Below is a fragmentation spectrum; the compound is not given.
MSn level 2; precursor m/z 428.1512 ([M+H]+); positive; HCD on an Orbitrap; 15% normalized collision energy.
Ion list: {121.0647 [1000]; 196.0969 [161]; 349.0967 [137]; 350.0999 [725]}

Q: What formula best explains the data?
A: C23H25NO5S
Q: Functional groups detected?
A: amide, methoxy, benzene ring, thiophene
Q: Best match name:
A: VII-31
Q: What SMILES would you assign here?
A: COc1ccc(CN(C(=O)Cc2cccs2)c2cc(OC)c(OC)c(OC)c2)cc1
